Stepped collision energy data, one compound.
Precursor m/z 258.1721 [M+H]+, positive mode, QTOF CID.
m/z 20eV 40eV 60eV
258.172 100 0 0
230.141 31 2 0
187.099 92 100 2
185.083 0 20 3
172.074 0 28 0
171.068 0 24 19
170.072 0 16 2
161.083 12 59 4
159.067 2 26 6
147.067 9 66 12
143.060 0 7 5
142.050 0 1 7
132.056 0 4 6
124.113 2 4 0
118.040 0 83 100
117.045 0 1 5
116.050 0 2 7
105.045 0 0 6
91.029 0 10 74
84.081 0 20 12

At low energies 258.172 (C14H20N5+) dominates the spectrum; 118.040 (C6H4N3+) does so at high energies.
Q: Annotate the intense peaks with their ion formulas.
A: 230.141 C12H16N5+; 187.099 C10H11N4+; 185.083 C10H9N4+; 172.074 C9H8N4+; 171.068 C9H7N4+; 170.072 C10H8N3+; 161.083 C8H9N4+; 159.067 C8H7N4+
Q: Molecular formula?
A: C14H19N5
Q: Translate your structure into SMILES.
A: N#Cc1ccc(N2CCC(N3CCCC3)C2)nc1N
